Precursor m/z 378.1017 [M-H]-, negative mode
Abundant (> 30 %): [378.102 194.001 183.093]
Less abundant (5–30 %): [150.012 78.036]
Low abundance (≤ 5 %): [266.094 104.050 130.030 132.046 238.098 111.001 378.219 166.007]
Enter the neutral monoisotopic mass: 379.1088. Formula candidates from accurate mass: C12H20ClFN7O2P (+0.3 ppm), C21H18ClN3O2 (+0.6 ppm), C13H21F4NO5S (+3.5 ppm); 125 CHNOPSFCl formulas within 10 ppm. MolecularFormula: C21H18ClN3O2. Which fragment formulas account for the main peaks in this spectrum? 194.001 C9H5ClNO2-; 183.093 C12H11N2-; 150.012 C8H5ClN-. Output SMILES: O=C(CNC(=O)c1cccc(Cl)c1)Nc1ccc(Cc2ccncc2)cc1. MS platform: Bruker timsTOF Pro 2. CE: 20/40/60 eV combined. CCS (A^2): 202.2.
